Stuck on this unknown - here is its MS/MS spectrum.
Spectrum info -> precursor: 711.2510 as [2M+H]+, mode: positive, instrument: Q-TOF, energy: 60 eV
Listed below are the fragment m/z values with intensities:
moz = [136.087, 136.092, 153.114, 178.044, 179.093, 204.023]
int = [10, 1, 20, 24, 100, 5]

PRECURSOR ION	C32H35N14O2S2+
FORMULA	C16H17N7OS
RDBE	12
GROUPS	urea; pyridine; thiazole
SMILES	Cn1c(CNC(=O)Nc2nc(-c3cccnc3)cs2)nnc1C1CC1
